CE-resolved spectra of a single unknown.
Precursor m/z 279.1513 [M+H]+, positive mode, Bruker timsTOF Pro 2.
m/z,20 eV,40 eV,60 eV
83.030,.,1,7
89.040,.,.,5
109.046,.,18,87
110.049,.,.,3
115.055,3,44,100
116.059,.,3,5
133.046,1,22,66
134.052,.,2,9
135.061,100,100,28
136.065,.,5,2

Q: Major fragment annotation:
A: 135.061 C9H8F+, 133.046 C9H6F+, 109.046 C7H6F+
Q: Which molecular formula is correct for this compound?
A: C15H19FN2O2
Q: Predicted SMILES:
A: C1COC(C)C(C(N)=O)N1CC=Cc1ccc(F)cc1
